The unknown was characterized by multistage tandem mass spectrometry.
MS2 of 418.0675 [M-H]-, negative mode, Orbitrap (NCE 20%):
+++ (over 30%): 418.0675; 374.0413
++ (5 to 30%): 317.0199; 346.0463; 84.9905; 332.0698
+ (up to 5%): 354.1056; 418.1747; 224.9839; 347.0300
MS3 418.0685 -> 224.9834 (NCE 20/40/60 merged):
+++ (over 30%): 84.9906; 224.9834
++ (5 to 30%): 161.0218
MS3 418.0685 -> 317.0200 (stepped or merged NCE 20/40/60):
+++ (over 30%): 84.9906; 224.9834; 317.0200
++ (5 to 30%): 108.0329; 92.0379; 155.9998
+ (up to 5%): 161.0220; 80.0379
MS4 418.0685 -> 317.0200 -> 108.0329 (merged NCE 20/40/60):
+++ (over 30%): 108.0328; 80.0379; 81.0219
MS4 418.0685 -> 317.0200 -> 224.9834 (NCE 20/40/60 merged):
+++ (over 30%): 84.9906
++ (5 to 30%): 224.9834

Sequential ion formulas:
C16H15F3N3O5S- -(C9H11N3O2)-> C7H4F3O3S-
Determine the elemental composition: C16H16F3N3O5S
What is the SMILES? CC(O)CNC(=O)c1ncc(S(=O)(=O)c2ccc(OC(F)(F)F)cc2)cc1N
